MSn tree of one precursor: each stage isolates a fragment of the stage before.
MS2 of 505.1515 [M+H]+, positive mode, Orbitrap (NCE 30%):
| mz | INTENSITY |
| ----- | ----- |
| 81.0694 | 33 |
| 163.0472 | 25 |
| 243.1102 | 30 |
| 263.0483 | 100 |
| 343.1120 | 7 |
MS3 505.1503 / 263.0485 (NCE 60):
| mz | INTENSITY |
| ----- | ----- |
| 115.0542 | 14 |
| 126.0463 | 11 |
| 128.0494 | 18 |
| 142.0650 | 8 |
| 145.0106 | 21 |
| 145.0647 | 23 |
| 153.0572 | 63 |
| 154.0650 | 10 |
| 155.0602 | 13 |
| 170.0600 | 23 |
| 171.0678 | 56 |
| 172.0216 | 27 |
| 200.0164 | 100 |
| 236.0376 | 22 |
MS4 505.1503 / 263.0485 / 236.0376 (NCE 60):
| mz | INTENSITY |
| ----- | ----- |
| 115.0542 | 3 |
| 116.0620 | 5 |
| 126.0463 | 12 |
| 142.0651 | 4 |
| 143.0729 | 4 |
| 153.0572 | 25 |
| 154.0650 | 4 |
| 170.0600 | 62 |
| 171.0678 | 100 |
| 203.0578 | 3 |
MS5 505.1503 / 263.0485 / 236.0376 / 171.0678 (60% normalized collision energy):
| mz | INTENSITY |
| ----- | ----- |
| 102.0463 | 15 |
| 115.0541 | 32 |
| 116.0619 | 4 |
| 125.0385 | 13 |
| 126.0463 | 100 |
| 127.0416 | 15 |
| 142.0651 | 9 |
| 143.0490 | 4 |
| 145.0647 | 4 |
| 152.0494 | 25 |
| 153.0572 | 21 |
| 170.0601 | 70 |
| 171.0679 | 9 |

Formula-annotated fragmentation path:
C24H24F3N4O3S+, minus C12H13F3N2 gives C12H11N2O3S+, minus CHN gives C11H10NO3S+
Q: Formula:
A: C24H23F3N4O3S
Q: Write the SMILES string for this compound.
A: C1(Nc2ccc(C(F)(F)F)cn2)CCC(S(=O)(=O)c2ccc(-c3ccnc(C(N)=O)c3)cc2)CC1
Q: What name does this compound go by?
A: CCR6 inhibitor 1
